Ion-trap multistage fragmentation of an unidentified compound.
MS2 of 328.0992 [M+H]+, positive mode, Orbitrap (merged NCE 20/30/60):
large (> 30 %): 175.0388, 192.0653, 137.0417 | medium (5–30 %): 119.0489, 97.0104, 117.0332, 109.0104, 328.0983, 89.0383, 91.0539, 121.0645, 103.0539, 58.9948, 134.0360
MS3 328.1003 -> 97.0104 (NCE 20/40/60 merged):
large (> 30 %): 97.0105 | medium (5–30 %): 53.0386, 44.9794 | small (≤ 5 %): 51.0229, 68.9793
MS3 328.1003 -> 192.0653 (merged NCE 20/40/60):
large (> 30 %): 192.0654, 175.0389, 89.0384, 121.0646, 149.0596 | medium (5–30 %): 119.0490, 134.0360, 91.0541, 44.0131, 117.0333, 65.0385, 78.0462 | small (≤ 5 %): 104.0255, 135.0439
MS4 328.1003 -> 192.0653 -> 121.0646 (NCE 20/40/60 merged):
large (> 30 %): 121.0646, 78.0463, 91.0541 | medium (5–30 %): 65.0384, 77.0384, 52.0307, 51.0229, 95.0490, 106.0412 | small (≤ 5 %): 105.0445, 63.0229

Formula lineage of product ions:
C18H18NO3S+ -(C13H13NO3)-> C5H5S+
C18H18NO3S+ -(C8H8S)-> C10H10NO3+ -(C2HNO2)-> C8H9O+
Q: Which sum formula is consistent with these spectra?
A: C18H17NO3S
Q: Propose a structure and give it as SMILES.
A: COc1cccc2cc(C(=O)NCC3(c4ccsc4)CC3)oc12
